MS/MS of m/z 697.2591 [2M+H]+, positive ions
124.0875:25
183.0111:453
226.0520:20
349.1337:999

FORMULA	C16H20N4O3S
SMILES	CC(C)c1nnc2n1CCN(C(=O)c1ccc(S(C)(=O)=O)cc1)C2
INSTRUMENT	Bruker timsTOF Pro 2
COLLISION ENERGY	60 eV
CCS	250.2
